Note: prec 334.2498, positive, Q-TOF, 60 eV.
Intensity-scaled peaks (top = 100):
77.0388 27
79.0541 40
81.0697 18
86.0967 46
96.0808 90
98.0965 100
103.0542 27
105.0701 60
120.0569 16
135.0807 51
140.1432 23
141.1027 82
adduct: [M+H]+
formula: C19H31N3O2
name: 3-[2-(4-methoxyphenyl)ethyl]-1-{[1-(propan-2-yl)piperidin-3-yl]methyl}urea
smiles: COc1ccc(CCNC(=O)NCC2CCCN(C(C)C)C2)cc1
